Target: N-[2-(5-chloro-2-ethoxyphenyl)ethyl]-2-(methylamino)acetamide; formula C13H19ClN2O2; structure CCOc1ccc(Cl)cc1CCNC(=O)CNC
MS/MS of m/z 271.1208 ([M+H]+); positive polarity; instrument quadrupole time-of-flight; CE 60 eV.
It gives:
	77.0390 = 11
	91.0549 = 100
	101.0390 = 17
	102.0468 = 32
	103.0541 = 9
	119.0500 = 18
	120.0574 = 41
	125.0159 = 8
	127.0315 = 10
	137.0156 = 9
	154.0185 = 16
	155.0264 = 23
CCS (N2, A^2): 160.8
